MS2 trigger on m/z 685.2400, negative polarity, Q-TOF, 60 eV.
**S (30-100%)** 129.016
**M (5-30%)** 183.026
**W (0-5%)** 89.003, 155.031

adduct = [2M-H]-
formula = C16H19F2NO5
rdbe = 7
groups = carboxylic acid; amide; benzene ring; aryl fluoride
smiles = CC(Oc1ccc(F)c(F)c1)C(=O)N(CC(=O)O)C1CCOCC1
